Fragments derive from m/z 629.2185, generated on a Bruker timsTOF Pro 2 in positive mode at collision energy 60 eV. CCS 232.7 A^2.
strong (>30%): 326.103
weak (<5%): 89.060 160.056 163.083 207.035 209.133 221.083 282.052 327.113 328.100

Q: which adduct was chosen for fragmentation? [2M+Na]+. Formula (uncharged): C13H21NO5S. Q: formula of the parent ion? C26H42N2NaO10S2+. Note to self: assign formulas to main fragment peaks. 326.103 C13H21NNaO5S+. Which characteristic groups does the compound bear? carboxylic acid; methoxy; sulfonamide; pyrrolidine. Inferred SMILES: COCC1(S(=O)(=O)N2CCC3(C(=O)O)CCCC23)CC1.
